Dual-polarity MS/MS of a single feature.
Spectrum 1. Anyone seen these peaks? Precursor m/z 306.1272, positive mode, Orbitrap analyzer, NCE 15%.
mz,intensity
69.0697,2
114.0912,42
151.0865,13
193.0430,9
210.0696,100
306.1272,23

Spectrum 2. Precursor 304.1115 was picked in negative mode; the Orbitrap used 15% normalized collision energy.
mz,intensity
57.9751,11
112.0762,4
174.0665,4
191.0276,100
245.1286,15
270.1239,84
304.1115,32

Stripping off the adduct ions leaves 305.1199 from 306.1272 as [M+H]+; 305.1188 from 304.1115 as [M-H]-.
Anyone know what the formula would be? C15H19N3O2S. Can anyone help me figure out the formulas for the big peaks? from the [M+H]+ precursor, 210.0696 C9H12N3OS+; 193.0430 C9H9N2OS+; 151.0865 C8H11N2O+; 114.0912 C6H12NO+. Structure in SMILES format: CC(=O)Nc1ccc(NC(=S)NC(=O)C2CCCC2)cc1.
